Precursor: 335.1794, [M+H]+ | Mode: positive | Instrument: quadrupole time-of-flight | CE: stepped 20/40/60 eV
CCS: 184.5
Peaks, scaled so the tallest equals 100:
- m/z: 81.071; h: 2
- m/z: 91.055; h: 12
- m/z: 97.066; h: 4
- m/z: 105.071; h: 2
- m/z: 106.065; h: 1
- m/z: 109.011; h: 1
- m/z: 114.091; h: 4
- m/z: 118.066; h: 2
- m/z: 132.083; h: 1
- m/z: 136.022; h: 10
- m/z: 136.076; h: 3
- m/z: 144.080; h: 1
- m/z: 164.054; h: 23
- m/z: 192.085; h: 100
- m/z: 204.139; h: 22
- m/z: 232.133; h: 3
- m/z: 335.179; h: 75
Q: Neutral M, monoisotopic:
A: 334.1715
Q: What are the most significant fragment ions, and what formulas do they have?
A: 204.139 C13H18NO+; 192.085 C11H14NS+; 164.054 C9H10NS+; 97.066 C6H9O+; 91.055 C7H7+
Q: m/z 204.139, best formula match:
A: C13H18NO+
Q: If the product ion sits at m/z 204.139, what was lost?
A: C5H9NOS
Q: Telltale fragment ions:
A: 91.055 = benzyl/tropylium
Q: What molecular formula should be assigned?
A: C18H26N2O2S
Q: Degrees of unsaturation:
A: 7
Q: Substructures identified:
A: amide; tertiary amine; thioether; benzene ring
Q: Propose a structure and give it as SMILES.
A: O=C(NCC1CCCCO1)C(c1ccccc1)N1CCSCC1
